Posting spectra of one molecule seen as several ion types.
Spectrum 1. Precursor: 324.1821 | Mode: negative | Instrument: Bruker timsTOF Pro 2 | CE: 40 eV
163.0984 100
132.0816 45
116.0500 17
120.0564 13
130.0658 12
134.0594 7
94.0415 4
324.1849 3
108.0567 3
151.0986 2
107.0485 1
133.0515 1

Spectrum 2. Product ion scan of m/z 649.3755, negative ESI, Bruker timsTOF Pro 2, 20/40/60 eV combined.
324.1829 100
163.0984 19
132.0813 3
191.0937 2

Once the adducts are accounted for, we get 325.1894 from 324.1821 as [M-H]-; 325.1914 from 649.3755 as [2M-H]-.
Formula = C18H23N5O
Fragments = from the [M-H]- precursor, 163.0984 C8H11N4-, 132.0816 C9H10N-, 130.0658 C9H8N-, 120.0564 C6H6N3-, 116.0500 C8H6N-
Smiles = CC1Cc2ccccc2N1C(=O)CN1CCC(c2nnc[nH]2)CC1
